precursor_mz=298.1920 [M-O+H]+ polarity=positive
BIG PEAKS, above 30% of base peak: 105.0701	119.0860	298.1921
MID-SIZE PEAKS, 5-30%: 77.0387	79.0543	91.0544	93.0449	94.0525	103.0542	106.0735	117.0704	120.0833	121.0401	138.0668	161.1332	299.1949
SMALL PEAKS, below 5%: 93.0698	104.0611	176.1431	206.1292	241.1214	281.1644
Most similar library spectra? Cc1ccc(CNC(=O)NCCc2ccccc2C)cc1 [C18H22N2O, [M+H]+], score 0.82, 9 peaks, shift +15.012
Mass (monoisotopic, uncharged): 313.1790
What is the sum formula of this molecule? C18H23N3O2
Which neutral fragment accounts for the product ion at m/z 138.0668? C12H16
Inferred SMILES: O=C(NCC(=O)N(C1CC1)C1CCc2ccccc21)NC1CC1
Compound: N-cyclopropyl-2-[(cyclopropylcarbamoyl)amino]-N-(2,3-dihydro-1H-inden-1-yl)acetamide
Instrument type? Bruker timsTOF Pro 2
Energy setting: stepped 20/40/60 eV
Collision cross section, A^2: 182.7
